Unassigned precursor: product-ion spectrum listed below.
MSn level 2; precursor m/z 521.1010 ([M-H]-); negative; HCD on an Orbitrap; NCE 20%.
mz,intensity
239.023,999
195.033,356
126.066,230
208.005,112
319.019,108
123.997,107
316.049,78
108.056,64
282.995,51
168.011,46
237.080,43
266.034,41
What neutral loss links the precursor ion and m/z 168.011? C12H15N7O4S. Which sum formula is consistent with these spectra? C19H22N8O6S2. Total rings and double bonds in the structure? 13. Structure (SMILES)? CON=C(C(=O)NC1C(=O)N2C(C(=O)O)=C(Cn3ccc(=N)n3CCO)CSC12)c1csc(N)n1. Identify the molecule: cefoselisum.
